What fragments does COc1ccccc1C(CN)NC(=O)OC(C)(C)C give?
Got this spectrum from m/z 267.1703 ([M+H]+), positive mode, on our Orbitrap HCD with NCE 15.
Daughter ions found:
strong (>30%): 150.091 [C9H12NO+] 211.108 [C10H15N2O3+]
medium (5-30%): 167.118 [C9H15N2O+]
